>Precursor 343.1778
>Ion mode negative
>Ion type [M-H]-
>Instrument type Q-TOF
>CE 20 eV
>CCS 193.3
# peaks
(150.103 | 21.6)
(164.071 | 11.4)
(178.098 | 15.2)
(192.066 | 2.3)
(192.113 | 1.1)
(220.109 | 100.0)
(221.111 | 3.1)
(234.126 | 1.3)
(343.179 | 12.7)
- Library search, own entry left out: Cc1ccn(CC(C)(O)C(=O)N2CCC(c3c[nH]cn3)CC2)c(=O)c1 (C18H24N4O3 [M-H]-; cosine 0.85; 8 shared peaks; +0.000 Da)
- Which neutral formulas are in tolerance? C18H24N4O3 (+0.7 ppm), C16H26F2N4S (+1.3 ppm), C12H29ClN4O5 (+7.1 ppm); 44 CHNOPSFCl formulas within 10 ppm
- Which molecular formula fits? C18H24N4O3
- Can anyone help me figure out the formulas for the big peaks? 220.109 C11H14N3O2-; 178.098 C9H12N3O-; 164.071 C9H10NO2-; 150.103 C8H12N3-
- Best-matching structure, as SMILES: Cc1ccn(CC(C)(O)C(=O)N2CCC(c3ncc[nH]3)CC2)c(=O)c1
